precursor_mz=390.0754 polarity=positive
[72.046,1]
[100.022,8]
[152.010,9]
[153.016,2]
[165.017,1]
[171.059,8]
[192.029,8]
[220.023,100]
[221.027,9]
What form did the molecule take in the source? [M+H]+. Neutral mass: 389.0668. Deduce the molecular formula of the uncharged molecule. C18H16FN3O2S2. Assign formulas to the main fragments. 220.023 C11H7FNOS+, 192.029 C10H7FNS+. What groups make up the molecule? amide; benzene ring; morpholine; thiazole; aryl fluoride. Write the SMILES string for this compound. O=C(Cc1nc(-c2ccc(F)cc2)cs1)N1CCOC(c2nccs2)C1. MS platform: Bruker timsTOF Pro 2. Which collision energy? 40 eV. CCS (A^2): 187.5.
